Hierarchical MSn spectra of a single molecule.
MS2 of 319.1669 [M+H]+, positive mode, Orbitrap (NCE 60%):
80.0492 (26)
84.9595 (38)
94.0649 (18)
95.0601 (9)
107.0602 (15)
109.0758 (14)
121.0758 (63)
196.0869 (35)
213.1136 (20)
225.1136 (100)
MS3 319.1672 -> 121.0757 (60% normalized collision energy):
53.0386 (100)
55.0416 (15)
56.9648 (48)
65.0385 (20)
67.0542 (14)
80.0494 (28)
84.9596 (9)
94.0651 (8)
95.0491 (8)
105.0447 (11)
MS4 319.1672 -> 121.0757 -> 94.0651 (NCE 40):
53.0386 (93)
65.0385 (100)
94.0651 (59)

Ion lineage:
C18H19N6+ -(C11H10N4)-> C7H9N2+ -(CHN)-> C6H8N+
What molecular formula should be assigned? C18H18N6
Structure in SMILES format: c1cncc(-c2nc3c(c(N4CCc5cn[nH]c5C4)n2)CCC3)c1
